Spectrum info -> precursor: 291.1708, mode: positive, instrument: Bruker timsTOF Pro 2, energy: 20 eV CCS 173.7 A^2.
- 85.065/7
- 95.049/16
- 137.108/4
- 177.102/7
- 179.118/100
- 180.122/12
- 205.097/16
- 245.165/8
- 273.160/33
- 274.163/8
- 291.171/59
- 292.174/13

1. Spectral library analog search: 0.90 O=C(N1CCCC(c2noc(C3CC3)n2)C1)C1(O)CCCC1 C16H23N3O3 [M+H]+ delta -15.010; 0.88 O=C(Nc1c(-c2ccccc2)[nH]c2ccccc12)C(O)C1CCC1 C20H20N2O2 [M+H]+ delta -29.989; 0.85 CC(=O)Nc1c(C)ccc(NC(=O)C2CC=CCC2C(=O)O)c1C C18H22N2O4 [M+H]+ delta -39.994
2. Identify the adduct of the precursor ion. [M+H]+
3. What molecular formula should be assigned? C16H22N2O3
4. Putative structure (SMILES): O=C(N1CCN(c2cccc(O)c2)CC1)C1(O)CCCC1
